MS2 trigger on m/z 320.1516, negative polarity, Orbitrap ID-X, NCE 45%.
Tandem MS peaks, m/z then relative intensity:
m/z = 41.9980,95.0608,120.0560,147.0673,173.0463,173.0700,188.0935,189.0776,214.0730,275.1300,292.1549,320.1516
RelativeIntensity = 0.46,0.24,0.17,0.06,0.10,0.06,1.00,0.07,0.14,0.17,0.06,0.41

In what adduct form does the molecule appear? [M-H]-. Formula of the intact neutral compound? C18H19N5O. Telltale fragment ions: 41.9980 = cyanate. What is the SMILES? Cc1ccc(C)c(C(=O)Nc2cnc(-n3nc(C)cc3C)nc2)c1.
